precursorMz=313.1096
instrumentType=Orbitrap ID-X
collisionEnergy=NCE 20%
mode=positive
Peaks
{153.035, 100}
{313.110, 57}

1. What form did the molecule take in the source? [M+H]+
2. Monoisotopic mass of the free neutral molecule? 312.1023
3. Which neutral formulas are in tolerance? C16H13FN4O2 (+0.2 ppm), C16H21FOS2 (+1.7 ppm), C9H13FN10S (-2.0 ppm), C15H17FO6 (+4.5 ppm); 23 CHNOPSFCl formulas within 5 ppm
4. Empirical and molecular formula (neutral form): C16H13FN4O2
5. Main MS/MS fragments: 153.035 C8H6FO2+
6. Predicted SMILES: COc1ccc(F)cc1C(=O)Nc1cccc(-c2ncn[nH]2)c1
